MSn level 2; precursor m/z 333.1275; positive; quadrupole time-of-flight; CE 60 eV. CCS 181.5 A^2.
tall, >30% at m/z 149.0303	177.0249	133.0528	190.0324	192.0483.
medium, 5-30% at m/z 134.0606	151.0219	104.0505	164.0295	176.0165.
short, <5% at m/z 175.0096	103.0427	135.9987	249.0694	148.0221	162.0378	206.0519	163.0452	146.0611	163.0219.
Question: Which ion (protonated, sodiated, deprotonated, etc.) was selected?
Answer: [M+H]+
Question: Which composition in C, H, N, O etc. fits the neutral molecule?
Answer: C17H20N2O3S
Question: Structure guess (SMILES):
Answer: c1(OC)ccc(-c2ncc(C(=O)N(C)CC3(CO)CC3)s2)cc1
